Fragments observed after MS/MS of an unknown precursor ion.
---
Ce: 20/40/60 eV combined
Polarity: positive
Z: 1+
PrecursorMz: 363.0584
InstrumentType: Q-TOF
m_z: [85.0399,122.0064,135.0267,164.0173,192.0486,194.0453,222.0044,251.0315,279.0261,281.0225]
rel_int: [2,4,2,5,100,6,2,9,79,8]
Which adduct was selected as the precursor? [M+H]+. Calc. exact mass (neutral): 362.0507. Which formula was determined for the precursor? C15H15N4O3S2+. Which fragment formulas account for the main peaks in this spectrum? 279.0261 C12H11N2O2S2+; 251.0315 C11H11N2OS2+. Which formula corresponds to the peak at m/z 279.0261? C12H11N2O2S2+. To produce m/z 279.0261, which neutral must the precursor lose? C3H4N2O. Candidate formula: C15H14N4O3S2. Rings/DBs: 11. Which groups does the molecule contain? amide; thioether; thiophene; pyrimidine. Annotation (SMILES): O=C(CSc1nc2sc3c(c2c(=O)[nH]1)CCCC3)Nc1ccon1.
